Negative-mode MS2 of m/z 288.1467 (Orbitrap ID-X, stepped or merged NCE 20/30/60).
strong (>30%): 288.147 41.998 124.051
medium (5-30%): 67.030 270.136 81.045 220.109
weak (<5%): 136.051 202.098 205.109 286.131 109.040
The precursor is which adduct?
[M-H]-
Deduce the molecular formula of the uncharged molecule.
C14H19N5O2
Peaks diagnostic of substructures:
41.998 = cyanate
Which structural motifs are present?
alcohol, pyrazole, pyrimidine
Top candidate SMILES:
Cc1cc(=O)[nH]c(NC2CC(Cn3cccn3)CC2O)n1
